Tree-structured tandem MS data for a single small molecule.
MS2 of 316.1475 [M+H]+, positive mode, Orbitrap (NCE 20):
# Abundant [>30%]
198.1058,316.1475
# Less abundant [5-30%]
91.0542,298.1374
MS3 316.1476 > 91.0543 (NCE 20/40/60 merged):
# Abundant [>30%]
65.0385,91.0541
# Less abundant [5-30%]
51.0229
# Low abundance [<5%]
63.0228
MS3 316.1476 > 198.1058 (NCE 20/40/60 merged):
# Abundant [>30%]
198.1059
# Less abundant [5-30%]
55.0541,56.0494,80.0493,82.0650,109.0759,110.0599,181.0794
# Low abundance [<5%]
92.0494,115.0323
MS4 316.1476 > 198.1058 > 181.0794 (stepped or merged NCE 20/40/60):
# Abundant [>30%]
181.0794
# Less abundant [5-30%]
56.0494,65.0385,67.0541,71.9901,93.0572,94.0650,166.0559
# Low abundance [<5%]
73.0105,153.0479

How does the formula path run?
C17H22N3OS+ -(C10H15N3OS)-> C7H7+
C17H22N3OS+ -(C8H6O)-> C9H16N3S+ -(H3N)-> C9H13N2S+
Q: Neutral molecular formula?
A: C17H21N3OS
Q: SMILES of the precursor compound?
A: CCc1nnc(C2CCN(C(=O)Cc3ccccc3)CC2)s1
